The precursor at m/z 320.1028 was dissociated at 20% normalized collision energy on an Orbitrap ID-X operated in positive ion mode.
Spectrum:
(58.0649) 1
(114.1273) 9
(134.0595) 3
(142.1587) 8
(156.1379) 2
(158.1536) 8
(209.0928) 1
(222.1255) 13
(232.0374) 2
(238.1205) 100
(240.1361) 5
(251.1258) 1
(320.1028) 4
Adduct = [M+H]+
Neutral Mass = 319.0950
Formula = C9H23NO7P2
Precursor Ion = C9H24NO7P2+
Class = Bisphosphonates
Smiles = CCCCCN(C)CCC(O)(P(=O)(O)O)P(=O)(O)O
Name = Ibandronic Acid
